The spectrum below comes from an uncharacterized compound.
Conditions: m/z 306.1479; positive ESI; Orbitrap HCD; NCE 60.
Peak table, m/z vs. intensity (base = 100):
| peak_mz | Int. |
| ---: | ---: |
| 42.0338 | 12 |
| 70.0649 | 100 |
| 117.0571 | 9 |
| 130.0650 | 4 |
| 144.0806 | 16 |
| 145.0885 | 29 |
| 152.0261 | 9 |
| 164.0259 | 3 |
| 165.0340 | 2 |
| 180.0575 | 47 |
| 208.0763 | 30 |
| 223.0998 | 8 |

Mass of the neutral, [M+H]+ basis: 306.1479 - 1.0073 = 305.1406 Da
My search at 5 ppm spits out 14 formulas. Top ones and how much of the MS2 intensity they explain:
C15H20ClN5 -0.3 ppm, 100%
C10H17F2N7O2 -1.8 ppm, 88%
C11H21FN5O2P -3.5 ppm, 80%
C12H21ClFN5O -4.1 ppm, 68%
Best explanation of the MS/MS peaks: C15H20ClN5 (-0.3 ppm, RDBE 8).
Breaking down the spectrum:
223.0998 C12H16ClN2+, loss of C3H5N3
208.0763 C11H13ClN2+, loss of C4H8N3
180.0575 C10H11ClN+, loss of C5H10N4
152.0261 C8H7ClN+, loss of C7H14N4
145.0885 C10H11N+, loss of C5H10ClN4
144.0806 C10H10N+, loss of C5H11ClN4
117.0571 C8H7N+, loss of C7H14ClN4
70.0649 C4H8N+, loss of C11H13ClN4
42.0338 C2H4N+, loss of C13H17ClN4
Explained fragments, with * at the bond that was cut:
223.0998 *CN1CCN(c2cc(Cl)ccc2C)CC1
208.0763 *N1CCN(c2cc(Cl)ccc2C)CC1
Match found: C15H20ClN5 / c1c(Cl)ccc(C)c1N1CCN(Cc2nncn2C)CC1
